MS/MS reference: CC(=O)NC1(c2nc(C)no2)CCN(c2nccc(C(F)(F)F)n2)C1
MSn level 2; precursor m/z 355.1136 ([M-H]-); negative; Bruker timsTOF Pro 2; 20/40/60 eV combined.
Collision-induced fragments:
- S (> 30 %): 271.082 [C11H10F3N4O-]	355.114 [C14H14F3N6O2-]
- M (5–30 %): 229.071 [C9H8F3N4-]	162.028 [C5H3F3N3-]
- W (≤ 5 %): 202.060 [C8H7F3N3-]	156.039
